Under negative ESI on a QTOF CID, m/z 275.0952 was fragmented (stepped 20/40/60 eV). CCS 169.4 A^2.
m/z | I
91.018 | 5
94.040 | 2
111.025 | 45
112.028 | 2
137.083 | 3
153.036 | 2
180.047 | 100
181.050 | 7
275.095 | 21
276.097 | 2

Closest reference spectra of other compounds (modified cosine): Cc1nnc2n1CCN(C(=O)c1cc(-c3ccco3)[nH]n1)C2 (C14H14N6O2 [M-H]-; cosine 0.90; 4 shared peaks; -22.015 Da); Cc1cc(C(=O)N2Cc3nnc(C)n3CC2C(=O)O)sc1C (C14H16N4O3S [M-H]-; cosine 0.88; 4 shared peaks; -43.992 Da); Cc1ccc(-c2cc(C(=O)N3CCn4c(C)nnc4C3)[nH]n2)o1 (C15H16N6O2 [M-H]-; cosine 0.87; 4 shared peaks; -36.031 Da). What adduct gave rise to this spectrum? [M-H]-. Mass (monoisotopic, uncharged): 276.1023. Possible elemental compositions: C13H13FN4O2 (+0.8 ppm), C7H18ClFN4O4 (+8.7 ppm), C9H19ClF2N2O3 (-10.0 ppm); 29 CHNOPSFCl formulas within 10 ppm. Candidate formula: C13H13FN4O2. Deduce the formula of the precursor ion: C13H12FN4O2-. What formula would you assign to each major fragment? 180.047 C9H7FNO2-, 137.083 C6H9N4-, 111.025 C6H4FO-, 91.018 C6H3O-. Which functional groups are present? amide; phenol; benzene ring; aryl fluoride. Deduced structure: CC1c2nncn2CCN1C(=O)c1cccc(F)c1O. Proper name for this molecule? 2-fluoro-6-{8-methyl-5H,6H,7H,8H-[1,2,4]triazolo[4,3-a]pyrazine-7-carbonyl}phenol.
